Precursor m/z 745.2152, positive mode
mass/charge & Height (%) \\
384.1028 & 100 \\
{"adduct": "[2M+Na]+", "formula": "C19H17F2NO4", "instrument": "Bruker timsTOF Pro 2", "collision_energy": "20 eV", "ccs": "249.0"}
